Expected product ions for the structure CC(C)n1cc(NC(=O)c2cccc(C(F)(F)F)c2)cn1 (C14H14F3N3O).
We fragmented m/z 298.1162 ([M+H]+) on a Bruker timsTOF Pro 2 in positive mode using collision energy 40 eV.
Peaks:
145.0267 15 C7H4F3+
173.0215 100 C8H4F3O+
236.0638 4 C11H8F2N3O+
238.0598 2 C11H7F3N3+
239.0432 2 C11H6F3N2O+
256.0695 11 C11H9F3N3O+
Ion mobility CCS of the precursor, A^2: 173.2
